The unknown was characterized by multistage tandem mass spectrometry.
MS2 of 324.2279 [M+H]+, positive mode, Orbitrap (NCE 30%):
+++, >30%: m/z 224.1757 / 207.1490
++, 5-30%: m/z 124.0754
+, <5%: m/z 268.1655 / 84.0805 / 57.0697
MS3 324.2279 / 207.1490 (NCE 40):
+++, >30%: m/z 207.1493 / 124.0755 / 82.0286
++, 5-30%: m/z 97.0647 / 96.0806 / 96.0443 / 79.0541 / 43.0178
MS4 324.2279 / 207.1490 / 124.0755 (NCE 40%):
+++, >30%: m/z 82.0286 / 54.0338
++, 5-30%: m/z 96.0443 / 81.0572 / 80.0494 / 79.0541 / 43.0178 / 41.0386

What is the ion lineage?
C17H30N3O3+, minus C5H11NO2 gives C12H19N2O+, minus C5H9N gives C7H10NO+
1. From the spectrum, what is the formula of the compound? C17H29N3O3
2. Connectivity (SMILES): CC(C)c1ocnc1CN1CCC(NC(=O)OC(C)(C)C)CC1
